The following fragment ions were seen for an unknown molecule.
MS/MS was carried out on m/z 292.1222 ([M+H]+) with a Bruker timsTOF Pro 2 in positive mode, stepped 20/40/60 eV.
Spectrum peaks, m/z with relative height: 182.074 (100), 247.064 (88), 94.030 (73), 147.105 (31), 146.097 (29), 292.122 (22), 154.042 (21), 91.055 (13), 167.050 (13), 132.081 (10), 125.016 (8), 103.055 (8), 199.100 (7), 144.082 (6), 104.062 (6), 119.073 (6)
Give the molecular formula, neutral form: C15H18ClN3O
Can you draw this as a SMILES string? CN(C)CC(NC(=O)c1ccc[nH]1)c1ccc(Cl)cc1
